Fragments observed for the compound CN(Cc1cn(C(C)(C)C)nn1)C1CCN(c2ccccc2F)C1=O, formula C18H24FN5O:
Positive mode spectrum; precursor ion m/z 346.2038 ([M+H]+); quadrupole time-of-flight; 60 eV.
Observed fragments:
>30%: m/z 124.056
5-30%: m/z 77.039, 82.041, 94.066, 108.081, 122.041, 123.092, 139.098
<5%: m/z 80.050, 93.058, 95.030, 111.092
CCS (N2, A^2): 186.0
